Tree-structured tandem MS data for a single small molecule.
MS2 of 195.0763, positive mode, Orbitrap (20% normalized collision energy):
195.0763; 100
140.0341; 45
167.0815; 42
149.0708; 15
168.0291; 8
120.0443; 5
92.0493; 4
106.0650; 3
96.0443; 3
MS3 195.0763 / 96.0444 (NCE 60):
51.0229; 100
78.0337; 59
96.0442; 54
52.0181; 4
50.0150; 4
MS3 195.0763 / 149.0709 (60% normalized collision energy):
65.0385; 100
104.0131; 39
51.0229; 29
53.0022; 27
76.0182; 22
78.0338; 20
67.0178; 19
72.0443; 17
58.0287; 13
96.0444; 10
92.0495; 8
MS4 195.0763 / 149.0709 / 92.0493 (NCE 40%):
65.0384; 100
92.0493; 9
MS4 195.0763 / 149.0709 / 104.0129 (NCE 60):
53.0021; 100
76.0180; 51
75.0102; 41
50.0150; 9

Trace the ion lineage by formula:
C9H11N2O3+, minus C4H5NO2 gives C5H6NO+
C9H11N2O3+, minus CH2O2 gives C8H9N2O+, minus C2H3NO gives C6H6N+
C9H11N2O3+, minus CH2O2 gives C8H9N2O+, minus C2H7N gives C6H2NO+
1. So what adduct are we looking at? [M+H]+
2. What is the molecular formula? C9H10N2O3
3. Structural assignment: c1(C(=O)N(C)C)cccc(C(=O)O)n1
